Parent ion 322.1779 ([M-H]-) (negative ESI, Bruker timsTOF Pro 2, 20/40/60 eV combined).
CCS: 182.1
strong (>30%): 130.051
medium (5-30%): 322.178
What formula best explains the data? C16H25N3O4. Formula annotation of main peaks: 130.051 C5H8NO3-. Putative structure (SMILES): Cc1nn(CC(C)C)c(C)c1CC(=O)N1CCOC(C(=O)O)C1.
